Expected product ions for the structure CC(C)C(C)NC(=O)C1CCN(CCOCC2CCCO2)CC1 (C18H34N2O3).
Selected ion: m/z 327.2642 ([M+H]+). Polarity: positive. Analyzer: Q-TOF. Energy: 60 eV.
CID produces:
strong (>30%): 82.0653 94.0655 109.0887 110.0970 112.0762 138.0918
medium (5-30%): 67.0545 69.0704 77.0387 79.0548 81.0703 84.0809 108.0810 112.1120 120.0809 137.1077
CCS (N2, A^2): 182.3
